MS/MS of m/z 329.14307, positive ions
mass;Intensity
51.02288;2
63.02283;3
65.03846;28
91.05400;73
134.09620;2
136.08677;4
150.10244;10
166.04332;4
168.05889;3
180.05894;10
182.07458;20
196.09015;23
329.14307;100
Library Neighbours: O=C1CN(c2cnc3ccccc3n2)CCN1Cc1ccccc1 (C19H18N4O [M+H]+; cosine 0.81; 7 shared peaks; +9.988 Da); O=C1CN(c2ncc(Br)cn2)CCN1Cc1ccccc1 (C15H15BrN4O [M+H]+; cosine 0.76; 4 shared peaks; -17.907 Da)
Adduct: [M+H]+
Neutral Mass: 328.1358
Formula: C17H20N4OS
Fragments: 196.09015 C9H14N3S+; 182.07458 C8H12N3S+; 91.05400 C7H7+
Diagnostic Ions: 91.05400 = benzyl/tropylium
Rdbe: 10
Smiles: C1(=O)CN(c2cc(C)nc(SC)n2)CCN1Cc1ccccc1
Instrument: Orbitrap ID-X, MSn scans merged into one pseudo-MS2
Collision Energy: NCE 20/40/45/60 merged
